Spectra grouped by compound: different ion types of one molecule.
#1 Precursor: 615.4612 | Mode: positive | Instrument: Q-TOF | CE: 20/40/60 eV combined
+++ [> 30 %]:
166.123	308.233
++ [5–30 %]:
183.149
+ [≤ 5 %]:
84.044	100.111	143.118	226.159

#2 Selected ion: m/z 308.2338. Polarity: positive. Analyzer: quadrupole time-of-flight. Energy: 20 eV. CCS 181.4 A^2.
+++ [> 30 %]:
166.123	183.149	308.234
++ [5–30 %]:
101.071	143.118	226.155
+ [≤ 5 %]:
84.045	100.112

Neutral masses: 307.2270 from 615.4612 as [2M+H]+; 307.2265 from 308.2338 as [M+H]+.
1. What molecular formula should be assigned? C17H29N3O2
2. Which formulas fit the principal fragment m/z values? from the [M+H]+ precursor, 226.155 C11H20N3O2+, 183.149 C10H19N2O+, 166.123 C10H16NO+, 143.118 C7H15N2O+, 101.071 C4H9N2O+
3. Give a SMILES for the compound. O=C(NC1CCCCC1)NC1CC(=O)N(C2CCCCC2)C1
